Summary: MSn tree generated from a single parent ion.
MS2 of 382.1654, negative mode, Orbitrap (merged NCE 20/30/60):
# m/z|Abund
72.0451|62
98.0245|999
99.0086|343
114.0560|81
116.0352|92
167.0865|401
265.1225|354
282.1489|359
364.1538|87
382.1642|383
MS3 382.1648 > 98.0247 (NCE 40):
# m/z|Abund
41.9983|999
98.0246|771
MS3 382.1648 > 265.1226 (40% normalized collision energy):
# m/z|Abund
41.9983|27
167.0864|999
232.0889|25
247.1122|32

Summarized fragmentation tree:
C22H24NO5- -(C18H20O3)-> C4H4NO2-
C22H24NO5- -(C4H7NO3)-> C18H17O2-
{"adduct": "[M-H]-", "formula": "C22H25NO5", "class": "Biphenyls and derivatives", "name": "Sacubitrilat", "smiles": "CC(CC(Cc1ccc(-c2ccccc2)cc1)NC(=O)CCC(=O)O)C(=O)O"}
